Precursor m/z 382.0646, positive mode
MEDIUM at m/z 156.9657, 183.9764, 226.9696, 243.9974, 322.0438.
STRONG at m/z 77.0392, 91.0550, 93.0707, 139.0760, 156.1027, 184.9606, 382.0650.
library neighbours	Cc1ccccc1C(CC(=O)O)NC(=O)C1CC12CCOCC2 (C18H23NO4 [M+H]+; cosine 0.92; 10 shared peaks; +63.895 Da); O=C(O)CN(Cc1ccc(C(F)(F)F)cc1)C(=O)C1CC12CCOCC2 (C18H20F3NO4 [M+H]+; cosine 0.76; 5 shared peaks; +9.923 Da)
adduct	[M+H]+
formula	C17H20BrNO4
smiles	C1(C(=O)NC(CC(=O)O)c2ccc(Br)cc2)CC12CCOCC2
instrument	Bruker timsTOF Pro 2
collision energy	20/40/60 eV combined
ccs	180.0
